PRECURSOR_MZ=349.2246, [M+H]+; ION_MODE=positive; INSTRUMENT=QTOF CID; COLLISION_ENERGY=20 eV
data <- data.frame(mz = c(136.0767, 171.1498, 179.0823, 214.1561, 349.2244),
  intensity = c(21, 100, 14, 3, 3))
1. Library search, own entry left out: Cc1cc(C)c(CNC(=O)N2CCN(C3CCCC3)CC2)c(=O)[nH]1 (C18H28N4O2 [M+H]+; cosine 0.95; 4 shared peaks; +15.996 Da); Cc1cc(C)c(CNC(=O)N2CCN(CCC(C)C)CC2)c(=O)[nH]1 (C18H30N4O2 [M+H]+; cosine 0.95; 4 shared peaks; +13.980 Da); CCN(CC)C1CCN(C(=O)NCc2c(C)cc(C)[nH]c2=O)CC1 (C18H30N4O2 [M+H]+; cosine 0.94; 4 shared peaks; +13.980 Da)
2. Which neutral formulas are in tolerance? C11H28N10OS (+1.4 ppm), C18H28N4O3 (+3.4 ppm), C16H25FN8 (-3.7 ppm), C15H30ClFN6 (-9.0 ppm); 20 CHNOPSFCl formulas within 10 ppm
3. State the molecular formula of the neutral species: C18H28N4O3
4. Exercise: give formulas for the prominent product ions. 179.0823 C9H11N2O2+, 171.1498 C9H19N2O+, 136.0767 C8H10NO+
5. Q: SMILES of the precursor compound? Cc1cc(C)c(CNC(=O)N2CCN(CC3CCCO3)CC2)c(=O)[nH]1
